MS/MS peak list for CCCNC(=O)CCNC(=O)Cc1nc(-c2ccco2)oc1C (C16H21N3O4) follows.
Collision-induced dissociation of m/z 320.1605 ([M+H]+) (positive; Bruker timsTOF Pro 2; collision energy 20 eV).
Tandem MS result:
96.081 3 C6H10N+
113.108 3 C6H13N2+
114.092 5 C6H12NO+
131.118 19 C6H15N2O+
162.056 5 C9H8NO2+
189.066 3 C10H9N2O2+
190.051 24 C10H8NO3+
207.077 35 C10H11N2O3+
219.077 27 C11H11N2O3+
261.088 100 C13H13N2O4+
302.150 8 C16H20N3O3+
320.161 33 C16H22N3O4+
CCS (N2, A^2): 173.3
